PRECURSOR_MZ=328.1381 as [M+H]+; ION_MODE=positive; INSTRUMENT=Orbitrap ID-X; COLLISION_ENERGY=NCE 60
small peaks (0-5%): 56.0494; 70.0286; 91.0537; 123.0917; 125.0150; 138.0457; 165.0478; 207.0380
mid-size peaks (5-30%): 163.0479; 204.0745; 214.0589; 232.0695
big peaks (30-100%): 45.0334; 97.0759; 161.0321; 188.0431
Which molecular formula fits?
C14H16F3N5O
Structure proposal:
Cc1cc(C)n(CCNC(=O)c2cc(C(F)(F)F)nc(C)n2)n1
